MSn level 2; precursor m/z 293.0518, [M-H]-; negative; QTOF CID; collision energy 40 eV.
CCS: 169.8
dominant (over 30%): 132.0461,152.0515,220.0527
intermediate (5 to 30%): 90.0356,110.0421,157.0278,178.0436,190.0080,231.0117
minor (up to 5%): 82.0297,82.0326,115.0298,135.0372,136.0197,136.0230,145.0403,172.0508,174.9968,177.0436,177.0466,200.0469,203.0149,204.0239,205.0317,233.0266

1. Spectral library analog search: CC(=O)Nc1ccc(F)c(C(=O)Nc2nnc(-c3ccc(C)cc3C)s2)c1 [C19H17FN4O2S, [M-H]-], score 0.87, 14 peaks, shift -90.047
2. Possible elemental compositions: C13H17Cl2FO2 (+0.4 ppm), C12H11FN4O2S (+1.4 ppm), C9H18ClF2O4P (-2.9 ppm), C6H13F3N4O4S (-6.4 ppm), C8H13F3O8 (+9.6 ppm); 59 CHNOPSFCl formulas within 10 ppm
3. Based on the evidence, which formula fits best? C12H11FN4O2S
4. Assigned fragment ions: 152.0515 C8H7FNO-, 135.0372 C7H4FN2-, 110.0421 C6H5FN-
5. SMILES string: CC(=O)Nc1ccc(F)c(C(=O)Nc2nnc(C)s2)c1
